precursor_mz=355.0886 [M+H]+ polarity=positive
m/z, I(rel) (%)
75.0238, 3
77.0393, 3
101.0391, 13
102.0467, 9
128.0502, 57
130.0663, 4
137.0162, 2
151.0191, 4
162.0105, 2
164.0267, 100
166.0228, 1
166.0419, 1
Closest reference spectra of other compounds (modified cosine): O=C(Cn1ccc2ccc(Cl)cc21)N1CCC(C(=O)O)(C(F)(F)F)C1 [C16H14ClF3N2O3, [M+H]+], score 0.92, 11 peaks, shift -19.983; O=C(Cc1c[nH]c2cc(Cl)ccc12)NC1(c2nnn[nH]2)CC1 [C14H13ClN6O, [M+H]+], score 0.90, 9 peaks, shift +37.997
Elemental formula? C16H19ClN2O3S
Propose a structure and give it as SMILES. CS(=O)(=O)CC1CCN(C(=O)Cn2ccc3ccc(Cl)cc32)C1
MS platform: Bruker timsTOF Pro 2
Collision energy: 60 eV
CCS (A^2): 177.7
